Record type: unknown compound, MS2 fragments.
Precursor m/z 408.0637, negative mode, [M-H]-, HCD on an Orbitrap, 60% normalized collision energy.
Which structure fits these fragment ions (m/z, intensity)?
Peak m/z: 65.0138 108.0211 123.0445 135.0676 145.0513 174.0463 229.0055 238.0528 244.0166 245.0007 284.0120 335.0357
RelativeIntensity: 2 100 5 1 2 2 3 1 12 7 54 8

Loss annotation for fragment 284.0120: C7H8O2
Elemental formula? C22H16ClNO5
Which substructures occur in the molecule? amide, methoxy, benzene ring, aryl chloride
Inferred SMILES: COc1ccc(OCC(=O)Nc2ccc3c(=O)c4cccc(Cl)c4oc3c2)cc1
